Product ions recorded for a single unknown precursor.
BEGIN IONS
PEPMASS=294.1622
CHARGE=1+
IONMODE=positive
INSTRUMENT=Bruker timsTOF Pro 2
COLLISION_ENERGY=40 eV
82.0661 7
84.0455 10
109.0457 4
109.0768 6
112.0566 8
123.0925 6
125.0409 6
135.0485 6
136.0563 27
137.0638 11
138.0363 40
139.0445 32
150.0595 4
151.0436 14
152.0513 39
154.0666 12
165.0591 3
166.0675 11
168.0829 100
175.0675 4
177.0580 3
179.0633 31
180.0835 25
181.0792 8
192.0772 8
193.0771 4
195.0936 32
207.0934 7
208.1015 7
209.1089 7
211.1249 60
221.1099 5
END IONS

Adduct [M+H]+ -> M = 294.1622 - 1.0073 = 293.1549 Da
Only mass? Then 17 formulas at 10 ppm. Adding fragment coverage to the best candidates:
C15H20FN3O2 +3.3 ppm, 99%
C10H21ClFN7 +6.2 ppm, 85%
C10H23N5O3S +9.4 ppm, 83%
The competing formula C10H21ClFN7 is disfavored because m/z 84.0455, explained by C15H20FN3O2 as C4H6NO+, is not a subformula ion of it.
The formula C15H20FN3O2 best accounts for the observed fragments, at +3.3 ppm and RDBE 7.
So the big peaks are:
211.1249 C11H16FN2O+, loss of C4H5NO
195.0936 C10H12FN2O+, loss of C5H9NO
180.0835 C10H11FNO+, loss of C5H10N2O
179.0633 C9H8FN2O+, loss of C6H13NO
168.0829 C9H11FNO+, loss of C6H10N2O
152.0513 C8H7FNO+, loss of C7H14N2O
139.0445 C7H6FNO+, loss of C8H15N2O
138.0363 C7H5FNO+, loss of C8H16N2O
136.0563 C8H7FN+, loss of C7H14N2O2
Hence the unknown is COc1cc(F)ccc1N1CCN(C(=O)C2(N)CC2)CC1, corresponding to C15H20FN3O2.
